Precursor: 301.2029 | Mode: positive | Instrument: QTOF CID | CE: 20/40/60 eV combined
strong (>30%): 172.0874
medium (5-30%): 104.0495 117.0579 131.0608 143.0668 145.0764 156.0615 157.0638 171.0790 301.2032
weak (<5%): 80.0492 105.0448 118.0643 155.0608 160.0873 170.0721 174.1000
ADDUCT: [M+H]+
NEUTRAL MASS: 300.1950
CANDIDATE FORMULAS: C9H26ClFN8 (+1.1 ppm), C17H24N4O (+2.0 ppm), C11H26F2N4O3 (-5.6 ppm), C16H28O5 (+6.5 ppm), C14H28N4OS (-9.2 ppm); 11 CHNOPSFCl formulas within 10 ppm
FORMULA: C17H24N4O
SMILES: Cn1cc(CNCC2(O)CCCCC2)c(-c2ccncc2)n1
NAME: 1-[({[1-methyl-3-(pyridin-4-yl)-1H-pyrazol-4-yl]methyl}amino)methyl]cyclohexan-1-ol
